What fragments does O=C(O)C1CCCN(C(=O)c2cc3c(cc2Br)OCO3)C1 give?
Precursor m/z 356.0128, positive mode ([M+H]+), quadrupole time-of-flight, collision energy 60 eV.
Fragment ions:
large, above 30% of base peak: m/z 142.950 [C5H4Br+] / 198.940 [C7H4BrO2+] / 226.934 [C8H4BrO3+]
medium, 5-30%: m/z 168.929 [C6H2BrO+]
small, below 5%: m/z 120.021 [C7H4O2+] / 140.935 [C5H2Br+] / 148.015 [C8H4O3+]
